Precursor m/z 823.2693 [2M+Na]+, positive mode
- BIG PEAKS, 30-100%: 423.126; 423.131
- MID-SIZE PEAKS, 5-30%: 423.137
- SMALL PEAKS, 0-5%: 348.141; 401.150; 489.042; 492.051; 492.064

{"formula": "C22H19F3N2O2", "instrument": "Bruker timsTOF Pro 2", "collision_energy": "40 eV"}
